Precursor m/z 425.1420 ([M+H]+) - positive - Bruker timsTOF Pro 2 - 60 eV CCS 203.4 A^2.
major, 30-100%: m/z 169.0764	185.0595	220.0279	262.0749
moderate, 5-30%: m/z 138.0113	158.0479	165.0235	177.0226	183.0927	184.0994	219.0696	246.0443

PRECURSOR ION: C19H26ClN4O3S+
FORMULA: C19H25ClN4O3S
SMILES: CC1CN(C(=O)Nc2cnn(-c3ccc(Cl)cc3)c2C(C)C)CCS(=O)(=O)C1
NAME: N-[1-(4-chlorophenyl)-5-(propan-2-yl)-1H-pyrazol-4-yl]-6-methyl-1,1-dioxo-1lambda6,4-thiazepane-4-carboxamide
